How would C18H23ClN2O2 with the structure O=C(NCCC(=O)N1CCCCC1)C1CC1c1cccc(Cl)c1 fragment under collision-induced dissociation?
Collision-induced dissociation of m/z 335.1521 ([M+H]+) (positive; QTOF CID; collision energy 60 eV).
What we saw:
big peaks (30-100%): 144.0577,116.0628 [C9H8+]
mid-size peaks (5-30%): 115.0549 [C9H7+],86.0974 [C5H12N+],140.1076 [C8H14NO+],161.0158 [C10H6Cl+],112.0760 [C6H10NO+]
small peaks (0-5%): 143.0498 [C10H7O+],151.0316 [C9H8Cl+],125.0155 [C7H6Cl+],179.0278 [C10H8ClO+],84.0812 [C5H10N+],126.0470 [C10H6+]
CCS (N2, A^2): 190.1
